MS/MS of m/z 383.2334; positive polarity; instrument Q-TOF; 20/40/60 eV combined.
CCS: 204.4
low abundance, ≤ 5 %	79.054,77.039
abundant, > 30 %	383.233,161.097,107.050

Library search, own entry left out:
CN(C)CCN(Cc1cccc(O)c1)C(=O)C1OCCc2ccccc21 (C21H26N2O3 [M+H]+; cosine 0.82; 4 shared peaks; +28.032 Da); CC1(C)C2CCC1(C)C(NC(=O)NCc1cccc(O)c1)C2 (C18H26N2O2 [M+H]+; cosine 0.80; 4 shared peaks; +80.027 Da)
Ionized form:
[M+H]+
Formulas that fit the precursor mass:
C23H30N2O3 (+1.3 ppm), C21H27FN6 (-5.2 ppm), C23H30F4 (-5.9 ppm), C18H36F2N2S2 (-7.0 ppm), C20H31F5O (-8.9 ppm); 48 CHNOPSFCl formulas within 10 ppm
What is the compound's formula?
C23H30N2O3
RDBE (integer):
10
SMILES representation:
Cc1cc(C(=O)NC2CCN(Cc3ccc(OCC4CC4)cc3)CC2)c(C)o1
